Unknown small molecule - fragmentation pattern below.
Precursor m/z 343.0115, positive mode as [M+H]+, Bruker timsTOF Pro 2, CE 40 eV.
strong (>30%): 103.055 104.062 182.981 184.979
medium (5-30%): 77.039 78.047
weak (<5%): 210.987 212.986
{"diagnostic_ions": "77.039 = phenyl", "formula": "C13H15BrN2O2S", "smiles": "Cc1cc(C)n(S(=O)(=O)c2cc(C)c(Br)cc2C)n1"}
